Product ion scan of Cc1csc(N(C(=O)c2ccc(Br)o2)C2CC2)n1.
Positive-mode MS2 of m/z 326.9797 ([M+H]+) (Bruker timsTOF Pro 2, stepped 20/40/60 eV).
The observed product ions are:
over 30%	172.9237 [C5H2BrO2+]
5 to 30%	116.9339 [C3H2Br+],211.9712 [C8H7BrNO+],247.0542 [C12H11N2O2S+],326.9803 [C12H12BrN2O2S+]
up to 5%	141.0120 [C5H5N2OS+],144.9284 [C4H2BrO+],181.0438 [C8H9N2OS+]
